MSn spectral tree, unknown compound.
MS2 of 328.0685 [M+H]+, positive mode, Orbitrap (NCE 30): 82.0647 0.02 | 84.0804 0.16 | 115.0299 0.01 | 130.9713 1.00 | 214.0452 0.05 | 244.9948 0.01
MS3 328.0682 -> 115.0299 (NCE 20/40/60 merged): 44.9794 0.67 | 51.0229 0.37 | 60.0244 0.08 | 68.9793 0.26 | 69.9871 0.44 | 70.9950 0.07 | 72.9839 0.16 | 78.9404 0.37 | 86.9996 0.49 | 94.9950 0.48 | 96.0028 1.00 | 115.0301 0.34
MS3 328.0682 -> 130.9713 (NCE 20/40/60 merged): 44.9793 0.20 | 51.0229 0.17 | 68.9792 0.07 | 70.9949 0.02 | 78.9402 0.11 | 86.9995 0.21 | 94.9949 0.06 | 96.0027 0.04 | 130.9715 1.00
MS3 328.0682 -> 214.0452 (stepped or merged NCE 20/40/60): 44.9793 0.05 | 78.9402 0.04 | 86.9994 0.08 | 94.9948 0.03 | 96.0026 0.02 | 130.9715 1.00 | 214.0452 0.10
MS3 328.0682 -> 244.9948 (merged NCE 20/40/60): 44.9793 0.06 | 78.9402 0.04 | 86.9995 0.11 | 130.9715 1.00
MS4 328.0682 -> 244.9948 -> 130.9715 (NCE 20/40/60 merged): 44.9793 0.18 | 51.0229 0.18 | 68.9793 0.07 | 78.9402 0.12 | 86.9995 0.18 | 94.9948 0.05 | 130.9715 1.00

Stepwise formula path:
C14H16ClFN3OS+ -(C10H12ClNS)-> C4H4FN2O+
C14H16ClFN3OS+ -(C4H3FN2O)-> C10H13ClNS+
1. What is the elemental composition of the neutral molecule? C14H15ClFN3OS
2. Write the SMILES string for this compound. c1(F)cnc(OC2CCN(Cc3ccc(Cl)s3)CC2)nc1
